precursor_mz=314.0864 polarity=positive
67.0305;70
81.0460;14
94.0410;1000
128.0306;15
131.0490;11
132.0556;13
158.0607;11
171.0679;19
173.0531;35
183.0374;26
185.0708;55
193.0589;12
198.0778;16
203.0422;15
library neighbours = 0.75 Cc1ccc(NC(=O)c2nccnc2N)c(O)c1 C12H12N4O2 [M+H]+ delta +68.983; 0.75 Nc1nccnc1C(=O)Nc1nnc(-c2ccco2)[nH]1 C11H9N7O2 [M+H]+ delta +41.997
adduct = [M+H]+
neutral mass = 313.0787
candidate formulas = C12H10F3N5O2 (+1.5 ppm), C14H19NO3S2 (-4.8 ppm), C13H19Cl2F2NO (-6.6 ppm), C8H16ClF4N3O3 (-8.0 ppm); 51 CHNOPSFCl formulas within 10 ppm
formula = C12H10F3N5O2
smiles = Nc1nccnc1C(=O)Nc1cccn(CC(F)(F)F)c1=O
instrument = Bruker timsTOF Pro 2
collision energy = 60 eV
ccs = 161.6
